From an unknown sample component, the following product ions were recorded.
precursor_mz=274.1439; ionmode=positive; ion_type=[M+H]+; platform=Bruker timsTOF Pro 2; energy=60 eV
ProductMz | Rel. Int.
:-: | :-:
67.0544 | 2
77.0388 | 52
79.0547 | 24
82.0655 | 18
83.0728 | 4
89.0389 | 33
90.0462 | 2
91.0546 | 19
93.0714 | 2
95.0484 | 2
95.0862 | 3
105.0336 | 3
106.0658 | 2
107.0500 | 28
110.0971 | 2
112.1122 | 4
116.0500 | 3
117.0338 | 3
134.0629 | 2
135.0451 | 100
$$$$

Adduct [M+H]+ -> M = 274.1439 - 1.0073 = 273.1366 Da
14 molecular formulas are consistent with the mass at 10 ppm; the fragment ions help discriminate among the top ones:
C16H19NO3 +0.5 ppm, 99%
C9H19N7OS -2.0 ppm, 98%
C9H16FN7O2 +6.1 ppm, 98%
Parsimony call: C16H19NO3 (+0.5 ppm, RDBE 8) beats C9H19N7OS, which covers the fragments equally but needs more heteroatom kinds.
MS2 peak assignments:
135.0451 C8H7O2+, loss of C8H13NO
107.0500 C7H7O+, loss of C9H13NO2
91.0546 C7H7+, loss of C9H13NO3; benzyl/tropylium
89.0389 C7H5+, loss of C9H15NO3
82.0655 C5H8N+, loss of C11H12O3
79.0547 C6H7+, loss of C10H13NO3
77.0388 C6H5+, loss of C10H15NO3; phenyl
Answer: C16H19NO3, O=C(Cc1cccc(C(=O)O)c1)NCC1(C2CC2)CC1
